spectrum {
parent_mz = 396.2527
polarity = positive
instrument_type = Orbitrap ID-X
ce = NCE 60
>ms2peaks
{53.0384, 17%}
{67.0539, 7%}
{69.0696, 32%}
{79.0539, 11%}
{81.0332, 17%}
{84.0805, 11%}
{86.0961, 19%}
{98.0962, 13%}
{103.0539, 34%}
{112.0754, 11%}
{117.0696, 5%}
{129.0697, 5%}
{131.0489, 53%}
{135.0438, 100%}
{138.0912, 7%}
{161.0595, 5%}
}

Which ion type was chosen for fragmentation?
[M+H]+
Monoisotopic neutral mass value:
395.2460
Molecular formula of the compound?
C25H33NO3
What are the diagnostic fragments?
84.0805 = tetrahydropyridinium (piperidine type)
Compound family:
Organoheterocyclic compounds > Benzodioxoles
Natural-product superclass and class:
Alkaloids / Lysine alkaloids / Piperidine alkaloids
What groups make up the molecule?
amide; benzene ring; piperidine
SMILES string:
O=C(C=CC=CCCCCCCC=Cc1ccc2c(c1)OCO2)N1CCCCC1
Exam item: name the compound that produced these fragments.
Piperchabamide c
Which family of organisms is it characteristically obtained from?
Piperaceae
